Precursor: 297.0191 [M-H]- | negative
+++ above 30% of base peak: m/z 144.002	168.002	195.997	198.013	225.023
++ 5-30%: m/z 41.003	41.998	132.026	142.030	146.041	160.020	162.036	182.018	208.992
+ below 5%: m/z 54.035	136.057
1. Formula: C11H8ClFN4O3
2. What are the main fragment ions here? 144.002 C6H4ClFN-, 41.998 CNO-, 41.003 C2HO-
3. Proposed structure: c1cc(NC(=O)c2cn(CC(=O)O)nn2)cc(F)c1Cl
4. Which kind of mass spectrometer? Orbitrap ID-X, MSn scans merged into one pseudo-MS2
5. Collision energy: stepped or merged NCE 15/20/40/60
